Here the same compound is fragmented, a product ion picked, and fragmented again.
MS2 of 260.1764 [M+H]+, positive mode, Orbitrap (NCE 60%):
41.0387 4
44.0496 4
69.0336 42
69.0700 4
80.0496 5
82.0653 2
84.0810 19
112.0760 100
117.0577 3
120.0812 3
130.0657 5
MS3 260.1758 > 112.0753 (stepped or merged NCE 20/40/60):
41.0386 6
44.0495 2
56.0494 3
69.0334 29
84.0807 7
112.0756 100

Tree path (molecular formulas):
C15H22N3O+ -(C9H12N2)-> C6H10NO+
formula	C15H21N3O
name	1-{2-[2-(pyridin-3-yl)pyrrolidin-1-yl]ethyl}pyrrolidin-2-one
smiles	O=C1CCCN1CCN1CCCC1c1cccnc1
